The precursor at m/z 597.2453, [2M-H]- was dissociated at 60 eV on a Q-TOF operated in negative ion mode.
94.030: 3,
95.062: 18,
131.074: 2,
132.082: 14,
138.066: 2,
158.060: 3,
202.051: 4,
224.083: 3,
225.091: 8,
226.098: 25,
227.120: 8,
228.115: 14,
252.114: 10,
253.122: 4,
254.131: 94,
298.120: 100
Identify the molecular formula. C16H17N3O3. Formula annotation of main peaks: 298.120 C16H16N3O3-, 254.131 C15H16N3O-, 228.115 C13H14N3O-, 226.098 C13H12N3O-, 95.062 C5H7N2-. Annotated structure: CCn1cc(C(=O)Nc2ccc(C3CC3C(=O)O)cc2)cn1.
